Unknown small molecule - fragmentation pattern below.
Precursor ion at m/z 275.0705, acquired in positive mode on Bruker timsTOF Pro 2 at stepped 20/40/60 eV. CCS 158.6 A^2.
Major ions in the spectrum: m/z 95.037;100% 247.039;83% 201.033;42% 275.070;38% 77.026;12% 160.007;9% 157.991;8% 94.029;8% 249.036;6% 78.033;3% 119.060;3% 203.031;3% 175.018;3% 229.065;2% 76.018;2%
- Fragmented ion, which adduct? [M+H]+
- Calculate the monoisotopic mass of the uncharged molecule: 274.0623
- Precursor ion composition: C10H15N2O5S+
- Write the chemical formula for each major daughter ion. 247.039 C8H11N2O5S+, 201.033 C7H9N2O3S+, 160.007 C5H6NO3S+, 95.037 C5H5NO+, 77.026 C5H3N+
- Composition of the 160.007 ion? C5H6NO3S+
- Neutral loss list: C2H4 (ethylene) to 247.039, C3H6O2 (C3H6O2 (methyl acetate or propionic acid)) to 201.033
- Which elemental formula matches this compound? C10H14N2O5S
- Compute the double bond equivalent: 5
- Functional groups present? carboxylic acid; sulfonamide; pyridine
- Connectivity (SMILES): CCOc1ccc(S(=O)(=O)NC(C)C(=O)O)cn1
